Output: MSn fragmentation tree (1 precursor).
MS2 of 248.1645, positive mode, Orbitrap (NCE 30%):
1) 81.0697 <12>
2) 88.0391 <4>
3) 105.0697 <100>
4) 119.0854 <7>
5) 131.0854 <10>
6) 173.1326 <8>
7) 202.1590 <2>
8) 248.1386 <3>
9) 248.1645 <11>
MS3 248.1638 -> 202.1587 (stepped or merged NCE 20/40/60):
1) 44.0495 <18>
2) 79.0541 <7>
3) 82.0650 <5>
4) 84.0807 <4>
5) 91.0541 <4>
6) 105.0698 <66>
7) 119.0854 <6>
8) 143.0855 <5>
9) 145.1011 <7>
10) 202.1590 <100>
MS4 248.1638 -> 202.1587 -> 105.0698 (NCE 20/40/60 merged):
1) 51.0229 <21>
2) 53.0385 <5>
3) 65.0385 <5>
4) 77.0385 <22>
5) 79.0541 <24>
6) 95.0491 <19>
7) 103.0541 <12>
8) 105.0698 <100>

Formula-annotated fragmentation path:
C15H22NO2+ -(CH2O2)-> C14H20N+ -(C6H11N)-> C8H9+
Question: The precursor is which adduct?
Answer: [M+H]+
Question: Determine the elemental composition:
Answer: C15H21NO2
Question: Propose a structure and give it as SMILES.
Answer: Cc1ccc(C2C(C)CCCN2CC(=O)O)cc1
